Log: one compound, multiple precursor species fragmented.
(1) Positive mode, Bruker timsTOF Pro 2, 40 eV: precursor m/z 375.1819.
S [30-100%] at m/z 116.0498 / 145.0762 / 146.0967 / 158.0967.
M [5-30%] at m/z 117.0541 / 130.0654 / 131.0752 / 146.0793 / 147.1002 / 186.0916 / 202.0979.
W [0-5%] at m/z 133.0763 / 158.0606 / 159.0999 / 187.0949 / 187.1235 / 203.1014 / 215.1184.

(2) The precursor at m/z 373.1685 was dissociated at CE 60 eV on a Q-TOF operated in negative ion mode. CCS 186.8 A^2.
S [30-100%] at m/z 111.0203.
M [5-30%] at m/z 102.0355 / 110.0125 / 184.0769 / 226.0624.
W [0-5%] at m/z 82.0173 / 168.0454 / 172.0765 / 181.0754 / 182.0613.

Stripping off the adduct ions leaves 374.1746 from 375.1819 as [M+H]+, 374.1758 from 373.1685 as [M-H]-.
- Formula: C22H22N4O2
- Major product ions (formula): from the [M-H]- precursor, 226.0624 C12H8N3O2-, 184.0769 C12H10NO-, 111.0203 C4H3N2O2-, 110.0125 C4H2N2O2-, 102.0355 C7H4N-
- Assigned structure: N#Cc1cccc(CNC(=O)CN2CC(=O)Nc3cccc4c3C2CCC4)c1
